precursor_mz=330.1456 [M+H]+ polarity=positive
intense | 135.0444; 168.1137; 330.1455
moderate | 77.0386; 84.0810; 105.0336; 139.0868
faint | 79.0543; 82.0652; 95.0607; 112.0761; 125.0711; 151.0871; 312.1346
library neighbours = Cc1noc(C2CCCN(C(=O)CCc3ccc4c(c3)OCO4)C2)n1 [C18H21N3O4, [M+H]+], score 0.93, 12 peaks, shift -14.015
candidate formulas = C17H25ClFNS (+0.9 ppm), C17H19N3O4 (+2.3 ppm), C15H21F2N3OS (+3.0 ppm), C12H25FNO6P (-6.2 ppm); 47 CHNOPSFCl formulas within 10 ppm
formula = C17H19N3O4
fragments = 168.1137 C8H14N3O+; 139.0868 C7H11N2O+; 135.0444 C8H7O2+; 84.0810 C5H10N+; 77.0386 C6H5+
smiles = Cc1noc(C2CCCN(C(=O)Cc3ccc4c(c3)OCO4)C2)n1
instrument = Bruker timsTOF Pro 2
collision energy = 20/40/60 eV combined
ccs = 169.5
